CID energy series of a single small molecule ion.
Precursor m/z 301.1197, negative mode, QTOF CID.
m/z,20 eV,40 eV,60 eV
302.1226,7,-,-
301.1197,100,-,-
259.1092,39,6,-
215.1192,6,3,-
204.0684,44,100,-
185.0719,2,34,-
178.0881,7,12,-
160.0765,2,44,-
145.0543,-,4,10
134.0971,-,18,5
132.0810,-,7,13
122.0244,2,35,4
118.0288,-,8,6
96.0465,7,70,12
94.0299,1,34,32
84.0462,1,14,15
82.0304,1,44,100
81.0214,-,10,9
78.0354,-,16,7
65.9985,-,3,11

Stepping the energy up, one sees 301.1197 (C16H17N2O4-) lose its lead to 82.0304 (C4H4NO-).
{"adduct": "[M-H]-", "fragments": "259.1092 C14H15N2O3-; 185.0719 C11H9N2O-; 178.0881 C10H12NO2-; 160.0765 C10H10NO-; 134.0971 C9H12N-; 132.0810 C9H10N-; 122.0244 C6H4NO2-; 96.0465 C5H6NO-", "formula": "C16H18N2O4", "smiles": "Cc1cc(CC(=O)Nc2ccc(CC(C)C(=O)O)cc2)no1"}
